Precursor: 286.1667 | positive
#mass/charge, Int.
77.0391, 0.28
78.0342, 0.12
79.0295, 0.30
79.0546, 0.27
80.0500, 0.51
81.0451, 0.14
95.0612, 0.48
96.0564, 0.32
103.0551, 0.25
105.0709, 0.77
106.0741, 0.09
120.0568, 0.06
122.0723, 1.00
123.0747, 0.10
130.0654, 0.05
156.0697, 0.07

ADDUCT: [M+H]+
FORMULA: C15H19N5O
FRAGMENTS: 122.0723 C6H8N3+, 105.0709 C8H9+, 96.0564 C4H6N3+, 79.0295 C4H3N2+, 77.0391 C6H5+
SMILES: Cc1ccc(CNC(=O)NCCNc2ncccn2)cc1
INSTRUMENT: Bruker timsTOF Pro 2
COLLISION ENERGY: 60 eV
CCS: 169.8
